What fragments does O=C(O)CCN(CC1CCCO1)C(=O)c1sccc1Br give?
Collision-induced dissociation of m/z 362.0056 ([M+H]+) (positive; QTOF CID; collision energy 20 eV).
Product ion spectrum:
+++ (> 30 %) | 188.900, 362.003
++ (5–30 %) | 111.079, 114.091, 156.104, 200.092, 301.983, 343.995
CCS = 165.7
